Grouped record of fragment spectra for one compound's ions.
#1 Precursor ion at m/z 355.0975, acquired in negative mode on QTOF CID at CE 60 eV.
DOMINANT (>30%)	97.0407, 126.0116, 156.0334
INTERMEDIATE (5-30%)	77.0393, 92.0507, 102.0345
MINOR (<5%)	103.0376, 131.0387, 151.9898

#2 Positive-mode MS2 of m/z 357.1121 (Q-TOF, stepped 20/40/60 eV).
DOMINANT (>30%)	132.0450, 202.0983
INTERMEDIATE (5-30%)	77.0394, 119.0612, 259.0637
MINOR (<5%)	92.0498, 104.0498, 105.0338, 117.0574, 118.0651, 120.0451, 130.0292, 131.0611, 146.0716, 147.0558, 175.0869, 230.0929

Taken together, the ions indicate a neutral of 356.1048 from 355.0975 as [M-H]-; 356.1048 from 357.1121 as [M+H]+.
Which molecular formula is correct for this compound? C18H17ClN4O2. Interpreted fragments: from the [M-H]- precursor, 126.0116 C6H5ClN-, 102.0345 C7H4N-, 97.0407 C4H5N2O-, 92.0507 C6H6N-, 77.0393 C6H5-. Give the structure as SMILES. CCc1nnc(CNc2ccccc2C(=O)Nc2ccc(Cl)cc2)o1.
